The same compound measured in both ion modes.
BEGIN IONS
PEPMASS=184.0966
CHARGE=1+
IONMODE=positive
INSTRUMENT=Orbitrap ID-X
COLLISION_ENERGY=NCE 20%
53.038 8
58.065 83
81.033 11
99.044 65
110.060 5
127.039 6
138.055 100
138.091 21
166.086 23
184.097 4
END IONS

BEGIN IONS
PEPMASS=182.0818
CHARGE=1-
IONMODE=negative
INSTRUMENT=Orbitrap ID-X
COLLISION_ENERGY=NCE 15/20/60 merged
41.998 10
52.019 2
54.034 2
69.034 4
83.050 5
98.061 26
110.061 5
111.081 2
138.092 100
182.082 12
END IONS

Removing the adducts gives 183.0893 from 184.0966 as [M+H]+, 183.0891 from 182.0818 as [M-H]-.
Question: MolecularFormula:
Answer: C9H13NO3
Question: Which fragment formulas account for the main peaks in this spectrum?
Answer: from the [M+H]+ precursor, 166.086 C9H12NO2+, 138.091 C8H12NO+, 138.055 C7H8NO2+, 99.044 C5H7O2+, 58.065 C3H8N+
Question: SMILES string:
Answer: C(=O)(O)C1(C(=O)NC2CC2)CCC1
